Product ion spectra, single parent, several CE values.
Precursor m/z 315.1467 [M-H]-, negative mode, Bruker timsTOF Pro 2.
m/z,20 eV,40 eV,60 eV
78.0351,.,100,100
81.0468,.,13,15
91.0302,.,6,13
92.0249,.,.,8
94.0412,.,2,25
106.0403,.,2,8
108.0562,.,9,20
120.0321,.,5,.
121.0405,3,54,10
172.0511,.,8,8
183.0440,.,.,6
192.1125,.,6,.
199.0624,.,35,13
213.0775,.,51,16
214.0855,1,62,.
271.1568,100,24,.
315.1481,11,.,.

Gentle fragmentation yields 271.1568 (C15H19N4O-) as the main ion, while stronger fragmentation makes 78.0351 (C5H4N-) the main ion.
- Based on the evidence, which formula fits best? C16H20N4O3
- Proposed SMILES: Cn1cc(C(NC(=O)c2cccc(C(=O)O)n2)C(C)(C)C)cn1
